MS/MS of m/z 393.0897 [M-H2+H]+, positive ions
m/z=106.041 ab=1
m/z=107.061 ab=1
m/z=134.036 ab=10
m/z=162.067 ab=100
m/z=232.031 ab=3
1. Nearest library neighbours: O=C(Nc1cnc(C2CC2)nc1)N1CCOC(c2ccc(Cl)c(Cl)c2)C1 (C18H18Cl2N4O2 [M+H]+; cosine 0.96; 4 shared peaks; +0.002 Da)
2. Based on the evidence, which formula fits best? C18H20Cl2N4O2
3. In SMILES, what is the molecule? O=C(Nc1cnn(CC2CC2)c1)N1CCOC(c2ccc(Cl)c(Cl)c2)C1
4. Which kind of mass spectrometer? Bruker timsTOF Pro 2
5. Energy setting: 40 eV
6. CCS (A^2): 190.0
